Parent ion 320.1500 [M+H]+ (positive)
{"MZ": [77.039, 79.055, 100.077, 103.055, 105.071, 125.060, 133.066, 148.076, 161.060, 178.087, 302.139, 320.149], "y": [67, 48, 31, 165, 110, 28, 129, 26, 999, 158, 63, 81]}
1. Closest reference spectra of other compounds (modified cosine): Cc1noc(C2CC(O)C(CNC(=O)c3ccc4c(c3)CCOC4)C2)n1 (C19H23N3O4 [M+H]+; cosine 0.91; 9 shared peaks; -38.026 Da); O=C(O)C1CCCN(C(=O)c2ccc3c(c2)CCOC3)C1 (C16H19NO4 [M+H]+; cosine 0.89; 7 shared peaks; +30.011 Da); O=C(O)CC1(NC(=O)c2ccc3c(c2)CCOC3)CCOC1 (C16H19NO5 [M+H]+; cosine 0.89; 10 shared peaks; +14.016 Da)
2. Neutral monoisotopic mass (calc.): 319.1420
3. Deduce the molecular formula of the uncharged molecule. C17H21NO5
4. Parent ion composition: C17H22NO5+
5. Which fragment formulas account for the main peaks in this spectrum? 178.087 C10H12NO2+, 161.060 C10H9O2+, 103.055 C8H7+
6. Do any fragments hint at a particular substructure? 77.039 = phenyl
7. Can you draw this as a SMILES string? O=C(O)CC1(NC(=O)c2ccc3c(c2)CCOC3)CCOCC1
8. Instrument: Bruker timsTOF Pro 2
9. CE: stepped 20/40/60 eV
10. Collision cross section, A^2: 175.4
